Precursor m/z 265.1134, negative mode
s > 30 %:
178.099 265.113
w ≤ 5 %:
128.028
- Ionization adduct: [M-H]-
- Molecular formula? C12H18N4OS
- Report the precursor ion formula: C12H17N4OS-
- 2D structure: CCc1nsc(NC2CCC(=O)NC2C2CC2)n1
- Known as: 6-cyclopropyl-5-[(3-ethyl-1,2,4-thiadiazol-5-yl)amino]piperidin-2-one
- Which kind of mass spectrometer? Bruker timsTOF Pro 2
- Collision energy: 20 eV
- Collision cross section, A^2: 163.1
